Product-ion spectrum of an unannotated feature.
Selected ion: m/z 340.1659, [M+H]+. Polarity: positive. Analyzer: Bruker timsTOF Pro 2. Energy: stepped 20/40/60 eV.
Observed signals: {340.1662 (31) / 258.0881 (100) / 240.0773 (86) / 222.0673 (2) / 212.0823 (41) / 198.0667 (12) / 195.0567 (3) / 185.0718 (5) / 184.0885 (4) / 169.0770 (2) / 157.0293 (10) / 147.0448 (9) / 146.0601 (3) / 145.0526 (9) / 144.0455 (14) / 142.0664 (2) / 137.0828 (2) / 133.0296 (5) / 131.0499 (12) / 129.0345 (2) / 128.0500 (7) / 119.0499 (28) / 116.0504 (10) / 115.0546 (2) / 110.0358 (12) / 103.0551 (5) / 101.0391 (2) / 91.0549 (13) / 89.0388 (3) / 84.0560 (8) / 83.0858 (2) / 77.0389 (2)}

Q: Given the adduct [M+H]+, what is the neutral mass? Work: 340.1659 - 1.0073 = 339.1586 Da.
Q: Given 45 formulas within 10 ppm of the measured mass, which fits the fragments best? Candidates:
C19H21N3O3 +1.0 ppm, 100%
C17H26NO4P -3.9 ppm, 96%
C13H22N7O2P +4.0 ppm, 96%
C18H26ClNO3 -4.4 ppm, 87%
C15H17N9O +8.9 ppm, 99%
Assigning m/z 133.0296 as C8H5O2+ works for C19H21N3O3; the same peak has no subformula in C15H17N9O.
The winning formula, C19H21N3O3, shows a +1.0 ppm deviation and RDBE 11.
Key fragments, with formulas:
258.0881 C13H12N3O3+, loss of C6H10
240.0773 C13H10N3O2+, loss of C6H12O
212.0823 C12H10N3O+, loss of C7H12O2
144.0455 C9H6NO+, loss of C10H16N2O2
131.0499 C9H7O+, loss of C10H15N3O2
119.0499 C8H7O+, loss of C11H15N3O2
91.0549 C7H7+, loss of C12H15N3O3; benzyl/tropylium
Bond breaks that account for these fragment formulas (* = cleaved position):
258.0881 *n1nccc1NC(=O)C1Cc2ccccc2C(=O)O1
119.0499 *Cc1ccccc1C(*)=O
91.0549 *Cc1ccccc1*
ID: O=C1OC(C(=O)Nc2ccnn2C2CCCCC2)Cc2ccccc21  FORMULA: C19H21N3O3
